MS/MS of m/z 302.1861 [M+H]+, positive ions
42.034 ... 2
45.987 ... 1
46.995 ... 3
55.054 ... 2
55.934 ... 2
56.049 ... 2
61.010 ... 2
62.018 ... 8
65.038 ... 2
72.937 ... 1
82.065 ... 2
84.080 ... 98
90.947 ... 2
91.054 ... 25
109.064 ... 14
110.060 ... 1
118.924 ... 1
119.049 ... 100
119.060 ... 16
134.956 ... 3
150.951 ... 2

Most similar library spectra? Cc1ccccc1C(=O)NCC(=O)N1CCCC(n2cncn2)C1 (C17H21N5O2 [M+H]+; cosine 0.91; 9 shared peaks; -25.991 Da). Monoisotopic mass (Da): 301.1790. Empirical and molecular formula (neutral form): C17H23N3O2. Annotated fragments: 119.049 C8H7O+, 91.054 C7H7+, 84.080 C5H10N+. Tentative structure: Cc1ccc(C(=O)N2CCN(C(=O)CN3CCCC3)C2)cc1. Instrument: Orbitrap ID-X. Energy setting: NCE 60.
